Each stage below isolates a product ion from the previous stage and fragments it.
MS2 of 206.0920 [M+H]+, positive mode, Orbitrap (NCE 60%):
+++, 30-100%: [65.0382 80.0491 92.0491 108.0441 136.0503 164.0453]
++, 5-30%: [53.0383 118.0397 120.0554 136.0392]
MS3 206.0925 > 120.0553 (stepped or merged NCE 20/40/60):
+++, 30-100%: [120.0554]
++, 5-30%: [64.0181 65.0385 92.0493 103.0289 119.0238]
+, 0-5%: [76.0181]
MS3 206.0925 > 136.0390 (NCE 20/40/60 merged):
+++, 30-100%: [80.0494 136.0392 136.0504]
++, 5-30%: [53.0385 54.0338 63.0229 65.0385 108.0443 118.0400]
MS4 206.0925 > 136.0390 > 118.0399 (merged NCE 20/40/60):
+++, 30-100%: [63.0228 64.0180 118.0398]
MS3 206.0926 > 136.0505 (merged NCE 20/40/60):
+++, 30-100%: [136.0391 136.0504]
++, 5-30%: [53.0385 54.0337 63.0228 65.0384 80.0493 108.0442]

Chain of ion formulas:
C10H12N3O2+ -(C4H6O2)-> C6H6N3+
C10H12N3O2+ -(C4H6O)-> C6H6N3O+
1. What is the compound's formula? C10H11N3O2
2. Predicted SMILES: CC(C)n1ncc2cc(C(=O)O)cnc21
